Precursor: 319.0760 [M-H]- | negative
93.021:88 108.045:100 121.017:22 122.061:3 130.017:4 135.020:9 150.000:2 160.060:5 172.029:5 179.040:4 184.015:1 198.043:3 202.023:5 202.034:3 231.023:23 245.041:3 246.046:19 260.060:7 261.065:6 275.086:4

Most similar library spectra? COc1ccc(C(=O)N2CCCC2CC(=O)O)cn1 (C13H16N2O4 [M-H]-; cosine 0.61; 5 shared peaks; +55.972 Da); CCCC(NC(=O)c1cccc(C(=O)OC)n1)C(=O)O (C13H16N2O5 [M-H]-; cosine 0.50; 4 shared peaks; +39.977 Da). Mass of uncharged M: 320.0831. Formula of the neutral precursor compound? C15H16N2O4S. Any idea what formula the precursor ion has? C15H15N2O4S-. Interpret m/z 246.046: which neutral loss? C3H5O2. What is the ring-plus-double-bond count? 9. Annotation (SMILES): CCC(NC(=O)c1cc(OC)cc(C(=O)O)n1)c1cccs1. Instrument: Bruker timsTOF Pro 2. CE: 40 eV. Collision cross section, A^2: 198.5.
